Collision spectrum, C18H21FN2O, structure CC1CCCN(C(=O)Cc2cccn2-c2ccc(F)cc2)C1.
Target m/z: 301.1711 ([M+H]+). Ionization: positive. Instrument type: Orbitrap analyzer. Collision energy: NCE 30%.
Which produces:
dominant, over 30%: m/z 100.1120 [C6H14N+] 174.0714 [C11H9FN+]
intermediate, 5 to 30%: m/z 202.0663 [C12H9FNO+] 301.1711 [C18H22FN2O+]
minor, up to 5%: m/z 123.0915 [C7H11N2+] 126.0912 [C7H12NO+] 135.0915 [C8H11N2+]
